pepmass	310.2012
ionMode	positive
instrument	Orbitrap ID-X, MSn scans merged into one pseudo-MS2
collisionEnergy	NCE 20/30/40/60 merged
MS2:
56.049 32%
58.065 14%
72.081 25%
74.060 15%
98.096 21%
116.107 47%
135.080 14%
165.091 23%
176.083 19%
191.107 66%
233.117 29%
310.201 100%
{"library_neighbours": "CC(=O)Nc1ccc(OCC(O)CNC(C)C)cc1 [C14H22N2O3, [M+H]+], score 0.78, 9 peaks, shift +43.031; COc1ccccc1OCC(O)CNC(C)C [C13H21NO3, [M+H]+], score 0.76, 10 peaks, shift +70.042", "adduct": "[M+H]+", "formula": "C17H27NO4", "smiles": "CC(=O)Oc1c(C)cc(OCC(O)CNC(C)C)c(C)c1C", "name": "Metipranolol"}
